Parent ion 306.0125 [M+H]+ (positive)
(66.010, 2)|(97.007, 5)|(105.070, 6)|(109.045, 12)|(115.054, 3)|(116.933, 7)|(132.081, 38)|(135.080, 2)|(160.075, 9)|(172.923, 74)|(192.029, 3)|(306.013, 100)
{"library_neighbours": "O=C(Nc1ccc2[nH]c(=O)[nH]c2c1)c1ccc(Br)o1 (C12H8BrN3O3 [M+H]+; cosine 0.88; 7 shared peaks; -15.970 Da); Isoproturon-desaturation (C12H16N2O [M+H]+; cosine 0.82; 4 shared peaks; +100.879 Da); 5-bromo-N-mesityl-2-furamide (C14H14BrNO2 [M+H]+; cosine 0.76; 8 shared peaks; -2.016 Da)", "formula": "C14H12BrNO2", "smiles": "O=C(Nc1ccc2c(c1)CCC2)c1ccc(Br)o1", "instrument": "Orbitrap ID-X", "collision_energy": "stepped or merged NCE 20/45/60"}
